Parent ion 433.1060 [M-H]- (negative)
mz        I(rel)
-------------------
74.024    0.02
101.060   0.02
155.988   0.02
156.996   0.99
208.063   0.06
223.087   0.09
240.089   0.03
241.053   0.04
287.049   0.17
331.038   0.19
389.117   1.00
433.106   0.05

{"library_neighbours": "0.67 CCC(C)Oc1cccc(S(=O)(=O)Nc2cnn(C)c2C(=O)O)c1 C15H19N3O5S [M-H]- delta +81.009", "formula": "C20H22N2O7S", "fragments": "389.117 C19H21N2O5S-; 331.038 C15H11N2O5S-; 287.049 C14H11N2O3S-; 241.053 C11H13O4S-; 156.996 C6H5O3S-", "neutral_losses": "CO2 (carbon dioxide) to 389.117", "rdbe": "11", "class": "Benzenoids > Benzene and substituted derivatives > Benzoic acids and derivatives", "smiles": "CC(C)(C)C(=O)Oc1ccc(S(=O)(=O)Nc2ccccc2C(=O)NCC(=O)O)cc1", "name": "Sivelestat", "instrument": "Orbitrap ID-X", "collision_energy": "NCE 30%"}
